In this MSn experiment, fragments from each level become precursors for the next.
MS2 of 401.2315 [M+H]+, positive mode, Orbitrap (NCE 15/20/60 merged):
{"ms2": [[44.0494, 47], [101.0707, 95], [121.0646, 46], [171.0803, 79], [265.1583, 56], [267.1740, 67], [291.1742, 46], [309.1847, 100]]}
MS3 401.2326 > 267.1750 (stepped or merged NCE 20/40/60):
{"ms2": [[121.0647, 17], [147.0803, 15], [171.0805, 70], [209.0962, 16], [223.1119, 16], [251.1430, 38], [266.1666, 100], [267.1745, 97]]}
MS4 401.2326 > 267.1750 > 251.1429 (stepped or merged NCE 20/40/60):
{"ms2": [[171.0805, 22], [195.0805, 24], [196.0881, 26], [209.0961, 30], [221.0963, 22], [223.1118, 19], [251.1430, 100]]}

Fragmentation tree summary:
C24H33O5+ -(C5H10O4)-> C19H23O+ -(CH4)-> C18H19O+
Deduce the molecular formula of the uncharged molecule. C24H32O5. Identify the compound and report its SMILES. C12(C)C=CC(=O)C=C1CCC1C2C(O)CC2(C)C1CCC2(OC(=O)CC)C(C)=O. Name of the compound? deprodone propionate.
